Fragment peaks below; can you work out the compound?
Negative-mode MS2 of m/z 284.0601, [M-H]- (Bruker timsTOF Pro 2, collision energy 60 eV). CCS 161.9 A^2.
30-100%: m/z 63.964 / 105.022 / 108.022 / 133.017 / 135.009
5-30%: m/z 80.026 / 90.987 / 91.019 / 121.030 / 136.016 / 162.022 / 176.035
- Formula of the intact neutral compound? C12H15NO5S
- Report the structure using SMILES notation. COc1ccc(C(=O)N2CCS(=O)(=O)CC2)c(O)c1
- State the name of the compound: 4-(2-hydroxy-4-methoxybenzoyl)-1lambda6-thiomorpholine-1,1-dione
